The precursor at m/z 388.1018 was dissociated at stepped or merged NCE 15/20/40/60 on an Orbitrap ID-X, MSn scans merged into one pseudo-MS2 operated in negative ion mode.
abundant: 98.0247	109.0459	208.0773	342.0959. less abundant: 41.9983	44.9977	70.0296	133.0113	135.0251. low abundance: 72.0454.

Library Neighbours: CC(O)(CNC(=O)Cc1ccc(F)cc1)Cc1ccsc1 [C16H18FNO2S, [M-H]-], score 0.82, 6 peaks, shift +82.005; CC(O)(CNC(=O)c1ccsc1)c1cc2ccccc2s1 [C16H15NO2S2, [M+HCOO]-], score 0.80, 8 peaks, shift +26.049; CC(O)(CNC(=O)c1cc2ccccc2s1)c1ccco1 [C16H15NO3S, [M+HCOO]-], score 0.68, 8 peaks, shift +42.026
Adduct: [M+HCOO]-
Candidate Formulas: C11H22NO9P (+1.1 ppm), C19H18FNO2S (-1.8 ppm), C10H18FN3O9 (+2.6 ppm), C12H15F2N7OS (+2.7 ppm), C11H17ClF3N5O2 (+3.8 ppm); 36 CHNOPSFCl formulas within 5 ppm
Formula: C19H18FNO2S
Fragments: 342.0959 C19H17FNO2S-, 133.0113 C8H5S-, 109.0459 C7H6F-, 98.0247 C4H4NO2-, 70.0296 C3H4NO-
Smiles: C(C(=O)NCC(C)(O)c1cc2ccccc2s1)c1ccc(F)cc1
Name: N-[2-(1-benzothiophen-2-yl)-2-hydroxypropyl]-2-(4-fluorophenyl)acetamide
